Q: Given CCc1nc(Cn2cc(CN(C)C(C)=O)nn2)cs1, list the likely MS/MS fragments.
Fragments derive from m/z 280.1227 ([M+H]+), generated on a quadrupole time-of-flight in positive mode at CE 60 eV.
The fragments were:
70.996	1.00
97.011	0.05 (C5H5S+)
97.077	0.02
99.013	0.02 (C4H5NS+)
110.006	0.03 (C5H4NS+)
111.014	0.04 (C5H5NS+)
112.022	0.03 (C5H6NS+)
124.022	0.07 (C6H6NS+)
126.038	0.48 (C6H8NS+)
136.023	0.12
137.017	0.03
137.030	0.05
138.026	0.03
163.033	0.10
